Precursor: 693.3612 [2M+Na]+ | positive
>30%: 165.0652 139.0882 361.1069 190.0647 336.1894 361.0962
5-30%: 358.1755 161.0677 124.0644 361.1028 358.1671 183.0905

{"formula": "C17H25N3O4", "fragments": "165.0652 C8H9N2O2+, 139.0882 C7H11N2O+", "smiles": "COc1ncc(C)cc1NC(=O)NC(C)C1CC(C(=O)O)C1(C)C", "instrument": "Bruker timsTOF Pro 2", "collision_energy": "60 eV", "ccs": "260.0"}
